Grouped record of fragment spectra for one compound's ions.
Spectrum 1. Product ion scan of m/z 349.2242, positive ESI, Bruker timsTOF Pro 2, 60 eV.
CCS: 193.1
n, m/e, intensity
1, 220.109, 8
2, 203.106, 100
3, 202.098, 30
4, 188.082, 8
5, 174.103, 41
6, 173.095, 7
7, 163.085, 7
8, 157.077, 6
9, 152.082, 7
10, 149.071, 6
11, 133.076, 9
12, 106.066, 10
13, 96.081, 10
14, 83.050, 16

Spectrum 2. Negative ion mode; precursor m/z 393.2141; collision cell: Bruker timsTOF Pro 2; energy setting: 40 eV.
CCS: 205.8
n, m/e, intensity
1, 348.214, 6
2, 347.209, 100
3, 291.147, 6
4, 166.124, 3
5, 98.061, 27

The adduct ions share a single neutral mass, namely 348.2169 from 349.2242 as [M+H]+, 348.2159 from 393.2141 as [M+HCOO]-.
Q: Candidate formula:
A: C18H28N4O3
Q: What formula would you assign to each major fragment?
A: from the [M+HCOO]- precursor, 347.209 C18H27N4O3-; 291.147 C14H19N4O3-; 166.124 C10H16NO-; 98.061 C5H8NO-
Q: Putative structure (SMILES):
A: COCc1nc(OC)cc(N2CC(NC(=O)C3CC3C)C(C)(C)C2)n1
